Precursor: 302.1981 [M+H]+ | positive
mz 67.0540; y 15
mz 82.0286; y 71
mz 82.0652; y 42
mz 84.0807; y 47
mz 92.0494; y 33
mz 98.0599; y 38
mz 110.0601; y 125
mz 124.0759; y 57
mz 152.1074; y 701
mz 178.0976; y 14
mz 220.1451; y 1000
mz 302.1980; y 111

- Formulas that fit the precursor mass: C8H25ClFN9 (+0.9 ppm), C16H23N5O (+1.9 ppm), C16H31NS2 (+3.4 ppm), C11H23F4N5 (+6.2 ppm); 10 CHNOPSFCl formulas within 10 ppm
- Candidate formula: C16H23N5O
- SMILES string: Cc1nccn1CCCC(=O)N1CCCC(n2cccn2)C1
- Instrument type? Bruker timsTOF Pro 2
- Which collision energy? stepped 20/40/60 eV
- Collision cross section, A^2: 166.3
